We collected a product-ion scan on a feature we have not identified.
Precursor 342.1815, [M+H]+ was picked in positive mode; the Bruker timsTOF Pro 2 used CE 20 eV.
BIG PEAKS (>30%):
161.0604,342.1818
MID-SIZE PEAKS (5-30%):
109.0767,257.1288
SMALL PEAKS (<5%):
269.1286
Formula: C19H23N3O3
Smiles: COc1ccc2oc(CNC3CCOC3c3cnn(C)c3C)cc2c1
